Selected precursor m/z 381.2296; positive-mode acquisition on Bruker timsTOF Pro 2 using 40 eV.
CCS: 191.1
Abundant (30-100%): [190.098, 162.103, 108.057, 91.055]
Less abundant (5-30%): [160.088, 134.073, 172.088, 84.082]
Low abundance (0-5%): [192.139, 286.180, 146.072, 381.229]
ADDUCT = [M+H]+
PRECURSOR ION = C22H29N4O2+
FORMULA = C22H28N4O2
RDBE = 11
SMILES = O=C(C1CCN(c2cnccn2)CC1)N1CCC(OCc2ccccc2)CC1
NAME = 2-{4-[4-(benzyloxy)piperidine-1-carbonyl]piperidin-1-yl}pyrazine
